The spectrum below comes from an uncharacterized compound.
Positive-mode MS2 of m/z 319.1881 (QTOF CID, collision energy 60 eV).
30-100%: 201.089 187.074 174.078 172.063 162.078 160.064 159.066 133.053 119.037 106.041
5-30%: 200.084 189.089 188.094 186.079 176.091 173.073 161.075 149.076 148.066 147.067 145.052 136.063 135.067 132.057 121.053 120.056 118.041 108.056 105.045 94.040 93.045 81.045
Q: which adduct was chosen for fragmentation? [M+H]+. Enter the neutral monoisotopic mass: 318.1804. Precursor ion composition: C15H23N6O2+. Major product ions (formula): 201.089 C9H9N6+; 187.074 C8H7N6+; 174.078 C8H8N5+; 172.063 C8H6N5+; 162.078 C7H8N5+; 133.053 C6H5N4+; 119.037 C5H3N4+; 106.041 C5H4N3+. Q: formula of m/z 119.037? C5H3N4+. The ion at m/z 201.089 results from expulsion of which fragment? C6H14O2. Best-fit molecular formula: C15H22N6O2. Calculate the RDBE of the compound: 8. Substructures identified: morpholine, pyrazole, pyrimidine. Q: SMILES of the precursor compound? CC(C)OCC1CN(c2ncnc(-n3cccn3)c2N)CCO1.
